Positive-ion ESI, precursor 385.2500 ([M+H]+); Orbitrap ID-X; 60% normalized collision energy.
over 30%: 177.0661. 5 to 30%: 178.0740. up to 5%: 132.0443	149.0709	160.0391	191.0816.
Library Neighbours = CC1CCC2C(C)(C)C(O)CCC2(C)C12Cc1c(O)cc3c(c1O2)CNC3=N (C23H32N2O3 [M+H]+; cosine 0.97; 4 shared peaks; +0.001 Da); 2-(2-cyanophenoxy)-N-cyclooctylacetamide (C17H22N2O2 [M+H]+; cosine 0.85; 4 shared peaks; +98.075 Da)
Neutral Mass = 384.2413
Formula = C23H32N2O3
Fragments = 178.0740 C9H10N2O2+, 177.0661 C9H9N2O2+, 149.0709 C8H9N2O+
Class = Isoindoles
Smiles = CC1CCC2C(C)(C)C(O)CCC2(C)C12Cc1c(O)cc3c(c1O2)C(N)=NC3
